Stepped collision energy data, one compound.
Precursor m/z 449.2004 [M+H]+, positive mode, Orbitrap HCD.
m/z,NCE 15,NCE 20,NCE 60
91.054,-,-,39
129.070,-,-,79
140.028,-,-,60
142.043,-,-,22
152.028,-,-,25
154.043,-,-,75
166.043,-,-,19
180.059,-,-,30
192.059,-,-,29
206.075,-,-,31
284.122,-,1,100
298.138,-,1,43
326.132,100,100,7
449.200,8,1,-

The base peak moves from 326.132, C18H20N3OS+, at the lowest energy to 284.122, C16H18N3S+, at the highest.
fragments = 326.132 C18H20N3OS+; 298.138 C17H20N3S+; 284.122 C16H18N3S+; 206.075 C10H12N3S+; 192.059 C9H10N3S+; 180.059 C8H10N3S+; 166.043 C7H8N3S+; 154.043 C6H8N3S+
formula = C25H28N4O2S
smiles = COc1ccccc1NC(=O)CSc1nccnc1N1CCC(Cc2ccccc2)CC1
